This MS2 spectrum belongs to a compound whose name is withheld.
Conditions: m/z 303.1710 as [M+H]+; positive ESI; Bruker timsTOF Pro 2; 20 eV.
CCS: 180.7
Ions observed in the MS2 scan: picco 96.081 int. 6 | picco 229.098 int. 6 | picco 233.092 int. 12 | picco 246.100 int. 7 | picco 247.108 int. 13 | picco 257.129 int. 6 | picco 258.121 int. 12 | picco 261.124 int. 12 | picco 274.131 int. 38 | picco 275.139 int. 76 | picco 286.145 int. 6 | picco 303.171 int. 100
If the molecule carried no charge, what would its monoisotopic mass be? 302.1630. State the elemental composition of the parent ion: C17H23N2O3+. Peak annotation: 275.139 C15H19N2O3+; 274.131 C15H18N2O3+; 261.124 C14H17N2O3+; 257.129 C15H17N2O2+; 247.108 C13H15N2O3+; 246.100 C13H14N2O3+; 233.092 C12H13N2O3+; 96.081 C6H10N+. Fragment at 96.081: C6H10N+. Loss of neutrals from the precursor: C2H4 (ethylene) to 275.139; C2H6O (ethanol) to 257.129. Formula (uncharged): C17H22N2O3. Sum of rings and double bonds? 8. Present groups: amide; nitrile; benzene ring. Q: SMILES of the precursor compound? CCOc1ccc(NC(=O)C2(C#N)CCCC2)cc1OCC.
